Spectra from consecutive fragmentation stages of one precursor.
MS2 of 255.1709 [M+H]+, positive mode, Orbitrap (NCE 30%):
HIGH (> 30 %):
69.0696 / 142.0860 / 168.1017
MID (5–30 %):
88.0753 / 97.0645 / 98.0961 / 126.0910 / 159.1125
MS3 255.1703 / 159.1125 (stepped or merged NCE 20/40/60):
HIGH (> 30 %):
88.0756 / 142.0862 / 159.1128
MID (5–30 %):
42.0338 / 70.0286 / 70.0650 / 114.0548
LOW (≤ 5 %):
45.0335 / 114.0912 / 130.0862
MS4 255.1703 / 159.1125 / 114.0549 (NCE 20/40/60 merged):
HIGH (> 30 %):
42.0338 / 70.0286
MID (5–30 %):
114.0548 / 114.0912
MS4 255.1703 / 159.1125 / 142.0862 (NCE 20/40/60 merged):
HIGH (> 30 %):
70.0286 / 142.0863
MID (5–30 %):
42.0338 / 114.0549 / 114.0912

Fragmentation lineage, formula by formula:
C13H23N2O3+, minus C6H8O gives C7H15N2O2+, minus C2H7N gives C5H8NO2+
C13H23N2O3+, minus C6H8O gives C7H15N2O2+, minus H3N gives C7H12NO2+
Question: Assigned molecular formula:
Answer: C13H22N2O3
Question: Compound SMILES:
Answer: O=C(NCCC(=O)N1CCOCC1)C1CCCC1
